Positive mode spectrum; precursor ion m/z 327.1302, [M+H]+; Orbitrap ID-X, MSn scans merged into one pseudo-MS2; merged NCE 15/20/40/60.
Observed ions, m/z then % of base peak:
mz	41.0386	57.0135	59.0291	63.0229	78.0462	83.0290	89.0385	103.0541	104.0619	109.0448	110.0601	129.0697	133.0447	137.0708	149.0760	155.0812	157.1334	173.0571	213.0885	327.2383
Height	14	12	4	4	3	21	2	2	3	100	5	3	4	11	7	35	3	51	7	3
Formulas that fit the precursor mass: C13H26O5S2 (+2.3 ppm), C14H14N8O2 (-3.2 ppm), C14H16F6N2 (+3.5 ppm), C16H17F3N2O2 (-4.0 ppm); 29 CHNOPSFCl formulas within 5 ppm
Candidate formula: C16H17F3N2O2
Key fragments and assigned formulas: 173.0571 C9H8F3+; 155.0812 C7H11N2O2+; 137.0708 C7H9N2O+; 133.0447 C9H6F+; 110.0601 C6H8NO+; 104.0619 C8H8+; 63.0229 C5H3+; 41.0386 C3H5+
Compound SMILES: O=C(NC(CC(F)(F)F)c1ccccc1)C1CC(C2CC2)=NO1
